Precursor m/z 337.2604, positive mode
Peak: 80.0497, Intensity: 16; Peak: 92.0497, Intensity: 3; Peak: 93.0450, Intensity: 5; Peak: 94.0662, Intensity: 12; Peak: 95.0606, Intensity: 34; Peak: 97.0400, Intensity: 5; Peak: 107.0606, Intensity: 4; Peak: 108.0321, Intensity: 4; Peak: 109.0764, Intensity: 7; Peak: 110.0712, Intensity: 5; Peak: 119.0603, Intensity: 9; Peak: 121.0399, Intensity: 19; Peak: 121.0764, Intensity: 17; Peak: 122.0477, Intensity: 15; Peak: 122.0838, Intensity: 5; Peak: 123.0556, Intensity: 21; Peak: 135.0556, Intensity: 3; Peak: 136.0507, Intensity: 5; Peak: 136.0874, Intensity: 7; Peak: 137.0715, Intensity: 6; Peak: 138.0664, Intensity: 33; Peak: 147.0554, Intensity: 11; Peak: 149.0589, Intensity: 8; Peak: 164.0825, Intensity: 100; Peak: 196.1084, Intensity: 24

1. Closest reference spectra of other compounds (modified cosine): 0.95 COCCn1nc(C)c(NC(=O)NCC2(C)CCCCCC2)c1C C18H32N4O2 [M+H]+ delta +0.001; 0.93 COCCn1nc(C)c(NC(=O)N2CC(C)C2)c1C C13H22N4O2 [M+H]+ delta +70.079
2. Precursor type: [M+H]+
3. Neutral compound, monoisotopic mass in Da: 336.2525
4. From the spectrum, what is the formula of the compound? C18H32N4O2
5. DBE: 5
6. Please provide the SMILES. COCCn1nc(C)c(NC(=O)NC(C)CC2CCCCC2)c1C
7. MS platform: Bruker timsTOF Pro 2
8. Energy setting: 60 eV
9. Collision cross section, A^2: 194.7
